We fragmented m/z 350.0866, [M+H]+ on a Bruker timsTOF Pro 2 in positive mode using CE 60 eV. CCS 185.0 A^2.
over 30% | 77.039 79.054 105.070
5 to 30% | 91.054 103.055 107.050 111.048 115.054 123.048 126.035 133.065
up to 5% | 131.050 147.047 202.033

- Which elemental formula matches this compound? C17H16FNO4S
- Annotated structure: CS(=O)(=O)c1ccc(NC(=O)C2COc3ccccc3C2)cc1F
